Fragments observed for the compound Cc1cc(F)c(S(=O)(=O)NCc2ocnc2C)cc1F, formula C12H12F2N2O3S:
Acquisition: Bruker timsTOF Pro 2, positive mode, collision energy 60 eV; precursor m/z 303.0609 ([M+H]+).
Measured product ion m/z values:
moz:83.0609; intensity:100; ann:C4H7N2+ / moz:95.0294; intensity:21; ann:C6H4F+ / moz:96.0452; intensity:12 / moz:101.0202; intensity:38 / moz:107.0297; intensity:33 / moz:115.0359; intensity:27; ann:C6H5F2+ / moz:127.0359; intensity:85; ann:C7H5F2+ / moz:147.0073; intensity:10; ann:C6H5F2S+
